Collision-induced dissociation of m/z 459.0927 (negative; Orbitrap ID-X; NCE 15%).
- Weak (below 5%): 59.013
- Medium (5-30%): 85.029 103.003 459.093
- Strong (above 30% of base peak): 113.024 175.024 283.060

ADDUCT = [M-H]-
FORMULA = C22H20O11
NP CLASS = Shikimates and Phenylpropanoids > Flavonoids
NAME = Wogonoside
SMILES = c1(OC2OC(C(=O)O)C(O)C(O)C2O)cc(O)c2c(=O)cc(-c3ccccc3)oc2c1OC
